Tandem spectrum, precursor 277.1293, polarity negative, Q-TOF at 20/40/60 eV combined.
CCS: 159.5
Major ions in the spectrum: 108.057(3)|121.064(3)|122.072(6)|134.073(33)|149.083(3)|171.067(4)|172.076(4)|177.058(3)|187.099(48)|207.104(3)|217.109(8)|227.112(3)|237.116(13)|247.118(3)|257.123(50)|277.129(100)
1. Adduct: [M-H]-
2. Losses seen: FH (hydrogen fluoride) to 257.123
3. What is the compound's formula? C11H17F3N4O
4. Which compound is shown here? methyl({[(2S,3S)-3-(3-methyl-1H-1,2,4-triazol-5-yl)oxolan-2-yl]methyl})(2,2,2-trifluoroethyl)amine
5. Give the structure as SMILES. Cc1n[nH]c(C2CCOC2CN(C)CC(F)(F)F)n1
